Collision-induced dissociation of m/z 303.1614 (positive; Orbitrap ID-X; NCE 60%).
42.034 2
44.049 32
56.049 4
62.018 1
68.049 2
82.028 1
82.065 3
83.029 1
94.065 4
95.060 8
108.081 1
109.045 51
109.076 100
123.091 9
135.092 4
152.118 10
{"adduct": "[M+H]+", "candidate_formulas": "C16H19FN4O (-0.5 ppm), C15H23FO5 (+3.9 ppm), C13H20F2N4O2 (-4.3 ppm), C9H16F2N10 (+4.6 ppm), C13H25F3O2S (+4.6 ppm); 13 CHNOPSFCl formulas within 5 ppm", "formula": "C16H19FN4O", "precursor_ion": "C16H20FN4O+", "fragments": "152.118 C8H14N3+, 135.092 C8H11N2+, 123.091 C7H11N2+, 109.076 C6H9N2+, 109.045 C7H6F+, 95.060 C5H7N2+, 56.049 C3H6N+, 44.049 C2H6N+", "diagnostic_ions": "109.045 = fluorobenzyl", "smiles": "Cn1ncc2c1CCCN(C(=O)NCc1ccc(F)cc1)C2"}
